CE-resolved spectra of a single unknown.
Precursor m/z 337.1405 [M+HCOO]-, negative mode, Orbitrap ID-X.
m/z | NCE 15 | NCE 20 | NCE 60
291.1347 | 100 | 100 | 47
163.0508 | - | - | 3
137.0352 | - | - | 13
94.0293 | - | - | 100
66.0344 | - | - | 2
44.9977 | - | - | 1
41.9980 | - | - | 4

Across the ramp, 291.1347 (C15H19N2O4-) is the base peak at the low end and 94.0293 (C5H4NO-) at the high end.
What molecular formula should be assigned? C15H20N2O4. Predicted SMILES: O=C(NC1CCOC2(CCOCC2)C1)c1cncc(O)c1.
